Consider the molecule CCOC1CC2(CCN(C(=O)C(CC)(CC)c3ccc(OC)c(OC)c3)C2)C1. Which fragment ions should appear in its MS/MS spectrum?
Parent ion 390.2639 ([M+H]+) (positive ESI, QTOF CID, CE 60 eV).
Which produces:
> 30 %: 151.0760, 165.0919
5–30 %: 77.0397, 91.0552, 107.0501, 134.0739, 135.0451, 150.0684
≤ 5 %: 79.0552, 93.0707, 105.0707, 121.0656, 124.0525, 133.0656, 135.0806, 136.0523, 163.0762
